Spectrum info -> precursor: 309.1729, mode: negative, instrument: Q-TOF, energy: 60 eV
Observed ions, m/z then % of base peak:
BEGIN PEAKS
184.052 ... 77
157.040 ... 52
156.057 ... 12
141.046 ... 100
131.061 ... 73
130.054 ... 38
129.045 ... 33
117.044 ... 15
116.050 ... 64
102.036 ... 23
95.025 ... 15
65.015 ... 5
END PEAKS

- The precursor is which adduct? [M-H]-
- What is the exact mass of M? 310.1794
- Candidate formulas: C10H24ClFN8 (+1.7 ppm), C18H22N4O (+2.6 ppm), C13H22F4N4 (+6.8 ppm); 23 CHNOPSFCl formulas within 10 ppm
- Elemental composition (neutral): C18H22N4O
- Exercise: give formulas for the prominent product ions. 184.052 C10H6N3O-, 156.057 C9H6N3-, 141.046 C9H5N2-, 95.025 C4H3N2O-, 65.015 C3HN2-
- Propose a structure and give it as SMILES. O=C(Nc1cnn(-c2ccccc2)c1)C1CC2CCCCC2N1
